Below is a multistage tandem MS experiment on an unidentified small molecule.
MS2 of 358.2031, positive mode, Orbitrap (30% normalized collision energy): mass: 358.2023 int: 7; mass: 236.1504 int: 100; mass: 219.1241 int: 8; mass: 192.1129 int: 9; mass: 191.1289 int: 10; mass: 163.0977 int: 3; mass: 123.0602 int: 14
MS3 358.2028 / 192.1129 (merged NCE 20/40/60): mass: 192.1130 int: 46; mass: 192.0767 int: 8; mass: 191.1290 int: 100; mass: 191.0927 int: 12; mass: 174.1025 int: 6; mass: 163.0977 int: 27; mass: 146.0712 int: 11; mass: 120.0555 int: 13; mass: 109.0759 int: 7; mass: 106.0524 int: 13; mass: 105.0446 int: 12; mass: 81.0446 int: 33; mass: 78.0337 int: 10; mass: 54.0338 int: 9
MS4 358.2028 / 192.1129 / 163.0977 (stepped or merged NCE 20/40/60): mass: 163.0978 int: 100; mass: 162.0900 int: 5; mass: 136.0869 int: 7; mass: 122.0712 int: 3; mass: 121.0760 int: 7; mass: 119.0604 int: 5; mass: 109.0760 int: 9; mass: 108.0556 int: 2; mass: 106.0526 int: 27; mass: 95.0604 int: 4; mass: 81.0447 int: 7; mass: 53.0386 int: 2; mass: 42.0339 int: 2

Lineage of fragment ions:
C19H25FN5O+, minus C9H11FN2 gives C10H14N3O+
{"adduct": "[M+H]+", "formula": "C19H24FN5O", "smiles": "Cc1nc(C(N)=O)nc(N2CCC(NC(C)c3ccccc3F)C2)c1C"}
